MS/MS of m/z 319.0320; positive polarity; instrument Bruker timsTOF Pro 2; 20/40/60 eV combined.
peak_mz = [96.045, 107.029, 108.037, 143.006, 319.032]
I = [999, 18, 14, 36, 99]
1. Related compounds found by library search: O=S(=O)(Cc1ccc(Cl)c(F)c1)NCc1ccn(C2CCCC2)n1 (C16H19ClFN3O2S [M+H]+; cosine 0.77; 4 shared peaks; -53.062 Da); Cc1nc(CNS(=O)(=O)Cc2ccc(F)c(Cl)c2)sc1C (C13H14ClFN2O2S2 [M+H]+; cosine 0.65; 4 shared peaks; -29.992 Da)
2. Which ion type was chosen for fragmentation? [M+H]+
3. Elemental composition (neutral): C12H12ClFN2O3S
4. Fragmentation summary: 143.006 C7H5ClF+, 96.045 C5H6NO+
5. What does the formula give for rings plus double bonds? 7
6. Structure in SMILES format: Cc1cnc(CNS(=O)(=O)c2cc(C)c(F)cc2Cl)o1
